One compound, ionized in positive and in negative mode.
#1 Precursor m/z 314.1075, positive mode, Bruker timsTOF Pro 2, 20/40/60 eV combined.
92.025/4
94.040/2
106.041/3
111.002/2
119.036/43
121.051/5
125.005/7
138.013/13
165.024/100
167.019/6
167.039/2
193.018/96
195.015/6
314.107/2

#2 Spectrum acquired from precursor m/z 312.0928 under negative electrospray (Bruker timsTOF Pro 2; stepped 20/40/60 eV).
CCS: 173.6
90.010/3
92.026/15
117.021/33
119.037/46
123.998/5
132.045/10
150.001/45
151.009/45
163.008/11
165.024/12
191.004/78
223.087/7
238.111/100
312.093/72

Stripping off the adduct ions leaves 313.1002 from 314.1075 as [M+H]+; 313.1001 from 312.0928 as [M-H]-.
Formula	C15H15N5OS
Fragments	from the [M+H]+ precursor, 193.018 C7H5N4OS+; 165.024 C6H5N4S+; 121.051 C5H5N4+; 119.036 C5H3N4+
Smiles	CCc1cccc(NC(=O)CSc2ncnc3nc[nH]c23)c1
